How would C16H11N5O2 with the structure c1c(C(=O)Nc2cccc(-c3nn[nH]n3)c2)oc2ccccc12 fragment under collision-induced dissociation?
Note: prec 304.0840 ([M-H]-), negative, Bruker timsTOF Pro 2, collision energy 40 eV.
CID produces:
strong (>30%): 117.0348 142.0295 205.0660
medium (5-30%): 102.0344 103.0420 193.0665 204.0576 218.0620 219.0663 220.0771 230.0620 247.0627
CCS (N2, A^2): 180.7
